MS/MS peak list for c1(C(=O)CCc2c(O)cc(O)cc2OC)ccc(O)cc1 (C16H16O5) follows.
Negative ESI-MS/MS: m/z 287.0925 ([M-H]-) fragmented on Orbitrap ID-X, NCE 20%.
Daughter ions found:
<peaks>
  93.0339, 0.11 C6H5O-
  135.0444, 0.04 C8H7O2-
  139.0392, 1.00 C7H7O3-
  147.0443, 0.53 C9H7O2-
  151.0392, 0.21 C8H7O3-
  193.0496, 0.10 C10H9O4-
  287.0916, 0.27 C16H15O5-
</peaks>
